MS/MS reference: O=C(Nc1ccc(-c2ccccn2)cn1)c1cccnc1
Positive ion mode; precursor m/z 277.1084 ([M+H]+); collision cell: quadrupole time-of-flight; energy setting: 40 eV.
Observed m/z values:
198.067 5 C11H8N3O+
173.071 2
155.061 100 C10H7N2+
128.050 7
106.029 25 C6H4NO+
80.050 4 C5H6N+
78.034 28 C5H4N+
Ion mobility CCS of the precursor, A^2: 165.8
